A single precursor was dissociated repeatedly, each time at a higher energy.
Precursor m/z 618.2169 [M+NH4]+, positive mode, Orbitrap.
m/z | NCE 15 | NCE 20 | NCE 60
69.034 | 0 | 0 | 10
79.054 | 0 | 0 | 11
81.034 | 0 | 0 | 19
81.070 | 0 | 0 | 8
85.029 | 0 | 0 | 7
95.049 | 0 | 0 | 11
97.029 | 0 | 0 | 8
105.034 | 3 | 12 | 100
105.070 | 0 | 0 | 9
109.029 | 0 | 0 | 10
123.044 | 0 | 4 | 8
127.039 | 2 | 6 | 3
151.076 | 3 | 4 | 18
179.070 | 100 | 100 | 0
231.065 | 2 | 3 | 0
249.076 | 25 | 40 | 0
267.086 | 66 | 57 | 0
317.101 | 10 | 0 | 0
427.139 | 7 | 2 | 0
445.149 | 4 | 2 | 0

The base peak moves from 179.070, C10H11O3+, at the lowest energy to 105.034, C7H5O+, at the highest.
{"fragments": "267.086 C13H15O6+; 249.076 C13H13O5+; 179.070 C10H11O3+; 151.076 C9H11O2+; 105.034 C7H5O+; 95.049 C6H7O+; 81.034 C5H5O+; 79.054 C6H7+", "formula": "C30H32O13", "class": "Lipids and lipid-like molecules / Prenol lipids", "np_class": "Terpenoids / Monoterpenoids / Pinane monoterpenoids", "name": "Benzoyloxypaeoniflorin", "smiles": "O1C2OC3(C)CC1(O)C1CC3(OC3OC(COC(=O)c4ccccc4)C(O)C(O)C3O)C21COC(=O)c1ccc(O)cc1", "main_family": "Paeoniaceae"}
